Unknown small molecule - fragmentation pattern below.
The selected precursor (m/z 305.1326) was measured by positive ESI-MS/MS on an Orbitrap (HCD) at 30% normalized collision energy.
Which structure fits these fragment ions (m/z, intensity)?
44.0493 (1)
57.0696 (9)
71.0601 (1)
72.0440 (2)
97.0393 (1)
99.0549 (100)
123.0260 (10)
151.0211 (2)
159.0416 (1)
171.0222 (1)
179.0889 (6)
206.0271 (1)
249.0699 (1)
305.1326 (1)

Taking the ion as [M+H]+, the neutral mass is 305.1326 - 1.0073 = 304.1253 Da.
Entry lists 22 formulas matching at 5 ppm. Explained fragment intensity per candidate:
C13H21FN2O3S -1.2 ppm, 99%
C7H22FN6O2PS +2.2 ppm, 91%
C16H20N2O2S +2.5 ppm, 99%
Result: C16H20N2O2S (+2.5 ppm, RDBE 8). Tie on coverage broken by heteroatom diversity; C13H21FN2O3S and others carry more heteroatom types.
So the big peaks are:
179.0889 C11H15S+, loss of C5H6N2O2
123.0260 C7H7S+, loss of C9H14N2O2
99.0549 C4H7N2O+, loss of C12H14OS
57.0696 C4H9+, loss of C12H12N2O2S; butyl cation
Fragment-to-structure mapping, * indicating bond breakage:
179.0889 *CSc1ccc(C(C)(C)C)cc1
123.0260 *CSc1ccc(*)cc1
99.0549 *Nc1cc(C)on1
57.0696 *C(C)(C)C
Result: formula C16H20N2O2S, SMILES Cc1cc(NC(=O)CSc2ccc(C(C)(C)C)cc2)no1
